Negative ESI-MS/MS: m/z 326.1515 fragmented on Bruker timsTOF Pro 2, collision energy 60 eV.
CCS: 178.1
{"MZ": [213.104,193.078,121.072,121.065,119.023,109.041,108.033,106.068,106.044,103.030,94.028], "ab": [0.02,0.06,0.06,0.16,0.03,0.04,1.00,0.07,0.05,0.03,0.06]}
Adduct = [M-H]-
Formula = C18H21N3O3
Smiles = CC(=O)N(C)CC(=O)Nc1cccnc1Oc1cccc(C)c1C
Name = N-[2-(2,3-dimethylphenoxy)pyridin-3-yl]-2-(N-methylacetamido)acetamide
